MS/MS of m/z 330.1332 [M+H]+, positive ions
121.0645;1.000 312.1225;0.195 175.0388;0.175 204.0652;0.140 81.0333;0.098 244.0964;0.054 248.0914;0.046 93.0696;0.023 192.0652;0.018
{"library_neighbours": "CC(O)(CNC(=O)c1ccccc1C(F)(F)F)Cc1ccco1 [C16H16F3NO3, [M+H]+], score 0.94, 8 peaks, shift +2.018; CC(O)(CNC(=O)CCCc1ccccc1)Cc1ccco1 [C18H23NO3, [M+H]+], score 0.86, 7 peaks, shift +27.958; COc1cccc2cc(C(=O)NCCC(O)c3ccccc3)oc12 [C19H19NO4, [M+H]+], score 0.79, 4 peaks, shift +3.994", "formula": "C18H19NO5", "fragments": "312.1225 C18H18NO4+, 248.0914 C13H14NO4+, 244.0964 C14H14NO3+, 204.0652 C11H10NO3+, 175.0388 C10H7O3+, 121.0645 C8H9O+, 81.0333 C5H5O+", "neutral_losses": "H2O (water) to 312.1225", "groups": "amide; alcohol; methoxy; benzene ring; furan", "smiles": "COc1cccc2cc(C(=O)NCC(C)(O)Cc3ccco3)oc12", "instrument": "Orbitrap ID-X", "collision_energy": "NCE 20"}
